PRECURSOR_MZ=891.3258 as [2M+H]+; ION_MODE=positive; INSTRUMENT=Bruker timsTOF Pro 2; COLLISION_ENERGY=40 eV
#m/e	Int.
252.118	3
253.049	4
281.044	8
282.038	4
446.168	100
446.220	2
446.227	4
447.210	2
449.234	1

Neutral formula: C21H27N5O2S2
Resolved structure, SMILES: Cc1sc2nc(CSC(C)C(=O)N3CCCCC3c3cnn(C)c3)[nH]c(=O)c2c1C
